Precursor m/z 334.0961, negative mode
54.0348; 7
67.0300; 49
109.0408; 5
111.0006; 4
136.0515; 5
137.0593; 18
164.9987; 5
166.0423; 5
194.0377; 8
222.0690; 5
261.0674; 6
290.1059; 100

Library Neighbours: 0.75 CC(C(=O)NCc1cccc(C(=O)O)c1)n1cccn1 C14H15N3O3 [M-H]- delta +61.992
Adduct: [M-H]-
Neutral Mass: 335.1037
Candidate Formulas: C16H18ClN3O3 (-0.9 ppm), C10H19ClN7O2P (+2.2 ppm), C15H10FN9 (-2.8 ppm); 32 CHNOPSFCl formulas within 5 ppm
Formula: C16H18ClN3O3
Fragments: 290.1059 C15H17ClN3O-, 222.0690 C12H13ClNO-, 194.0377 C10H9ClNO-, 166.0423 C9H9ClN-, 137.0593 C6H7N3O-, 109.0408 C5H5N2O-, 67.0300 C3H3N2-, 54.0348 C3H4N-
Neutral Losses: CO2 (carbon dioxide) to 290.1059
Smiles: CCC(NC(=O)C(C)n1cccn1)(C(=O)O)c1ccc(Cl)cc1
Instrument: Orbitrap ID-X, MSn scans merged into one pseudo-MS2
Collision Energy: NCE 15/20/40/60 merged
